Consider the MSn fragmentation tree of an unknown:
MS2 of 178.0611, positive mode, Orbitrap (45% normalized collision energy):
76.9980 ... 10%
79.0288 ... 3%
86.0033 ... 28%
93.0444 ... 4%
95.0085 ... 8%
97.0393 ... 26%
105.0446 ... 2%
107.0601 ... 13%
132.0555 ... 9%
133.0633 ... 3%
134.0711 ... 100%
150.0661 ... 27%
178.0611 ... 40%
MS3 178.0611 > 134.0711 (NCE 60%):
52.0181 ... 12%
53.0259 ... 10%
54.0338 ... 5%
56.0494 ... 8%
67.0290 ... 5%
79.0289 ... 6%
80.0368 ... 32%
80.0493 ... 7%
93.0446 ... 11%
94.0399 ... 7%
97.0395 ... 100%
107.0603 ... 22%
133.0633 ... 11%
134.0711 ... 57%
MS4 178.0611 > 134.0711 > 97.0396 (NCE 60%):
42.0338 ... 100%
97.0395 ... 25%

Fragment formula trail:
C8H8N3O2+ -(CO2)-> C7H8N3+
1. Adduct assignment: [M+H]+
2. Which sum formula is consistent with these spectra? C8H7N3O2
3. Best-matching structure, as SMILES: Cc1nc2ncccn2c1C(=O)O
